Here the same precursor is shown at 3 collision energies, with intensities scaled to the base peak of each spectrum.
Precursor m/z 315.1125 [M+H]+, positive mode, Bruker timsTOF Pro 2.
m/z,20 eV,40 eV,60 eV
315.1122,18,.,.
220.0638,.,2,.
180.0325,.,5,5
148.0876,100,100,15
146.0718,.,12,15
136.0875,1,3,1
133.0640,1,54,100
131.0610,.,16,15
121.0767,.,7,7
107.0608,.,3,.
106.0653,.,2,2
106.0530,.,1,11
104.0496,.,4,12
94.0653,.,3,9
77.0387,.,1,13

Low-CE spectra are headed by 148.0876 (C8H10N3+); high-CE spectra are headed by 133.0640 (C7H7N3+).
{"fragments": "148.0876 C8H10N3+, 146.0718 C8H8N3+, 133.0640 C7H7N3+, 131.0610 C8H7N2+, 106.0530 C6H6N2+, 104.0496 C7H6N+", "formula": "C15H15ClN6", "smiles": "Cc1nc(N2CCCC2c2ccc(N)nn2)c(Cl)cc1C#N"}
